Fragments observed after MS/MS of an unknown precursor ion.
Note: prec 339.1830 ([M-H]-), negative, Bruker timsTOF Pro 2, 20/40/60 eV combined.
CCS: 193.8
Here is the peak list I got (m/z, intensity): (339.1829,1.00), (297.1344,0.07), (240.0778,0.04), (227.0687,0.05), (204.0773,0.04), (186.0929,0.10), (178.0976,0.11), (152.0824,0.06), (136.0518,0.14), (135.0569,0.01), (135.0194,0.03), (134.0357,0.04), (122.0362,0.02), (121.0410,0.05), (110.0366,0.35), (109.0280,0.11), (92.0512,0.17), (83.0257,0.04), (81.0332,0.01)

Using [M-H]-, the arithmetic 339.1830 + 1.0073 gives 340.1903 Da for M.
Taking C19H24N4O2 from the 38 candidates at 10 ppm (+1.0 ppm error, RDBE 10).
Formulas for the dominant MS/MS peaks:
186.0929 C12H12NO-, loss of C7H11N3O
178.0976 C9H12N3O-, loss of C10H11NO
136.0518 C6H6N3O-, loss of C13H17NO
110.0366 C4H4N3O-, loss of C15H19NO
92.0512 C6H6N-, loss of C13H17N3O2
Annotation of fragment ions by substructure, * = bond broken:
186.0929 *CCC(CC*)C(=O)Nc1ccccc1
92.0512 *Nc1ccccc1
Match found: C19H24N4O2 / CC(C)Oc1nccnc1N1CCC(C(=O)Nc2ccccc2)CC1
